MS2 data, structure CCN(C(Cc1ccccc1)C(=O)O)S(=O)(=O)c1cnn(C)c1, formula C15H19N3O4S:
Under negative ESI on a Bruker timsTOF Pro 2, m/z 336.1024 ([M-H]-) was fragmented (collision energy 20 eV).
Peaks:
Large (above 30% of base peak)	145.007,336.103,188.050
Medium (5-30%)	147.045,81.046
CCS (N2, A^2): 176.1
